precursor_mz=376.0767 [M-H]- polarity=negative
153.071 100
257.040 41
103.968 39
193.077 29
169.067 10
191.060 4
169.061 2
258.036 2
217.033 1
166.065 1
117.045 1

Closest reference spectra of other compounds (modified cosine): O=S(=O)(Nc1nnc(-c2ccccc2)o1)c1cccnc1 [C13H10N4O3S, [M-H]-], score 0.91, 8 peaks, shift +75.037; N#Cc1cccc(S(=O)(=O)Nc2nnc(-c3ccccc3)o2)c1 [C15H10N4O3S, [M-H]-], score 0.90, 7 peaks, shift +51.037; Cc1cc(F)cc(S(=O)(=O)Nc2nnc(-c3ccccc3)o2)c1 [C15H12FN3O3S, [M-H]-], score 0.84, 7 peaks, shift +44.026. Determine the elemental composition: C20H15N3O3S. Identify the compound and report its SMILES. O=S(=O)(Nc1nnc(-c2ccccc2)o1)c1ccccc1-c1ccccc1. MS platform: Bruker timsTOF Pro 2. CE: 60 eV. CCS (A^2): 186.0.
